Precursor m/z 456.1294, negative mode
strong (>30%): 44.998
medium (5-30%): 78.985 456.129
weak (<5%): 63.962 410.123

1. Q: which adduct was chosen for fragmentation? [M+HCOO]-
2. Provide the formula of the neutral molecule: C17H24F3NO5S
3. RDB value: 5
4. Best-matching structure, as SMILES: CN(C1c2cc(OCCCC(F)(F)F)ccc2OC(C)(C)C1O)S(C)(=O)=O
5. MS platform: Orbitrap ID-X
6. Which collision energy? stepped or merged NCE 15/20/60
